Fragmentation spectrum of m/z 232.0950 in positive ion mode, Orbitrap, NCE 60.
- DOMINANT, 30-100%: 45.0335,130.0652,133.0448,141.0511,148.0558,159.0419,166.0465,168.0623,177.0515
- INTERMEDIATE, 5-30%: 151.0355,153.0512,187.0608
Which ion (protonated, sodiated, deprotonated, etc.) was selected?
[M+H]+
Formula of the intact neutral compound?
C11H12F3NO
Structural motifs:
secondary amine; benzene ring; morpholine; trifluoromethyl
Output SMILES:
FC(F)(F)c1cccc(C2CNCCO2)c1
Proper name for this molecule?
Flumexadol
